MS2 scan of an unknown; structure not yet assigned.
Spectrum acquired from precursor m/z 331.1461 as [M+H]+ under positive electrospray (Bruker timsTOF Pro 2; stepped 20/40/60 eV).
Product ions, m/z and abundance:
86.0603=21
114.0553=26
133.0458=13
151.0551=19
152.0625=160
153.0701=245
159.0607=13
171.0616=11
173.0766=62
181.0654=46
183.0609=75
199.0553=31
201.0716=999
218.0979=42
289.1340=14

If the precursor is [M+H]+, then M = 331.1461 - 1.0073 = 330.1388 Da.
61 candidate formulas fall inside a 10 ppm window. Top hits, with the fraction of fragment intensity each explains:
C18H19FN2O3 +2.6 ppm, 98%
C8H17F3N8O3 +3.8 ppm, 91%
C21H18N2O2 +6.0 ppm, 90%
We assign C18H19FN2O3, which fits the MS/MS peaks best (+2.6 ppm; RDBE = 10).
How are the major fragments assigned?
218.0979 C13H13FNO+, loss of C5H7NO2
201.0716 C13H10FO+, loss of C5H10N2O2
199.0553 C13H8FO+, loss of C5H12N2O2
183.0609 C13H8F+, loss of C5H12N2O3
173.0766 C12H10F+, loss of C6H10N2O3
153.0701 C12H9+, loss of C6H11FN2O3
152.0625 C12H8+, loss of C6H12FN2O3
Fragments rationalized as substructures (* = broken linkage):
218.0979 *NCc1ccccc1Oc1ccccc1F
201.0716 *Cc1ccccc1Oc1ccccc1F
199.0553 *Cc1ccccc1Oc1ccccc1F
Solution: 2-acetamido-N-{[2-(2-fluorophenoxy)phenyl]methyl}propanamide (C18H19FN2O3), SMILES CC(=O)NC(C)C(=O)NCc1ccccc1Oc1ccccc1F.
